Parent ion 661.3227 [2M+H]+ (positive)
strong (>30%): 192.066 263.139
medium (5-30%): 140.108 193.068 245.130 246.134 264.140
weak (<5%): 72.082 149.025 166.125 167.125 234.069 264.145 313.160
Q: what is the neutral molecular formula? C18H22N2O4
Deduced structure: CC1(C)CN(C(=O)C2CC2)CCN1C(=O)c1cccc(C(=O)O)c1
Instrument: Bruker timsTOF Pro 2
Collision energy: 60 eV
Collision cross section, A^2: 246.7
